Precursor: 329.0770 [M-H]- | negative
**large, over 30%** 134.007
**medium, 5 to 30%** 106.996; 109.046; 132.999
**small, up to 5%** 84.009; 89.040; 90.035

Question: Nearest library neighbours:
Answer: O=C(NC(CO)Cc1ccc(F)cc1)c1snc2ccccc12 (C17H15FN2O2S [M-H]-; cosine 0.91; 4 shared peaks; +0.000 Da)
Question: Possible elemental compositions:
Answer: C10H15FN8S2 (-0.7 ppm), C17H15FN2O2S (+1.4 ppm), C16H14N2O6 (-2.8 ppm), C10H17F6O3P (+7.0 ppm); 81 CHNOPSFCl formulas within 10 ppm
Question: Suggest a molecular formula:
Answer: C17H15FN2O2S
Question: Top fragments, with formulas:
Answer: 134.007 C7H4NS-; 132.999 C7H3NS-; 109.046 C7H6F-
Question: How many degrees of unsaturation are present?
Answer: 11
Question: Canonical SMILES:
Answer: O=C(NC(CO)Cc1cccc(F)c1)c1snc2ccccc12
Question: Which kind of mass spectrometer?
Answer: Bruker timsTOF Pro 2
Question: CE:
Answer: 60 eV
Question: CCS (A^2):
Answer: 175.9
